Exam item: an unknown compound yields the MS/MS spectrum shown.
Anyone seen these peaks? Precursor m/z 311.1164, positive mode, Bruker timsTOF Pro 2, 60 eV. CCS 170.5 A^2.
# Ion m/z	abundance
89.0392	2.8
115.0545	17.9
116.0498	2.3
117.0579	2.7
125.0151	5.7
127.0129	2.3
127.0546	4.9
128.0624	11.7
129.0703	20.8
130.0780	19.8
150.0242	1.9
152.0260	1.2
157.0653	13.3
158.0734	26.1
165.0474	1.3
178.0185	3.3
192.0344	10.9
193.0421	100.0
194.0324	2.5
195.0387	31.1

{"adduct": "[M+H]+", "neutral_mass": "310.1084", "precursor_ion": "C15H20ClN2O3+", "fragments": "193.0421 C11H10ClO+, 130.0780 C10H10+, 129.0703 C10H9+", "diagnostic_ions": "125.0151 = chlorobenzyl", "formula": "C15H19ClN2O3", "rdbe": "7", "groups": "alcohol; urea; benzene ring; aryl chloride", "smiles": "Cc1cc2c(cc1Cl)C1CC(C)(O2)N(CCCO)C(=O)N1"}
